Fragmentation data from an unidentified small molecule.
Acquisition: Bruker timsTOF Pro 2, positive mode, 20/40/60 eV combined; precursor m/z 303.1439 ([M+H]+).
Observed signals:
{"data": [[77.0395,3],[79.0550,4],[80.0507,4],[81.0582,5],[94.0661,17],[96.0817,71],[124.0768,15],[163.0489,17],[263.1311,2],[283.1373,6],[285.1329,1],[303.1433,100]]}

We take [M+H]+, so the intact neutral weighs 303.1439 - 1.0073 = 302.1366 Da.
Mass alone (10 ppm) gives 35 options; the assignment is C13H17F3N4O, error +3.9 ppm, RDBE 6.
Interpreting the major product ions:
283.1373 C13H17F2N4O+, loss of hydrogen fluoride (FH)
163.0489 C6H6F3N2+, loss of C7H12N2O
124.0768 C7H10NO+, loss of C6H8F3N3
96.0817 C6H10N+, loss of C7H8F3N3O
Annotated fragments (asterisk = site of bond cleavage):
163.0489 *Cc1cc(C(F)(F)F)nn1C
124.0768 *C(=O)C12CCC1CNC2
96.0817 *C12CCC1CNC2
Pretty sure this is Cn1nc(C(F)(F)F)cc1CNC(=O)C12CCC1CNC2 - formula checks out as C13H17F3N4O.
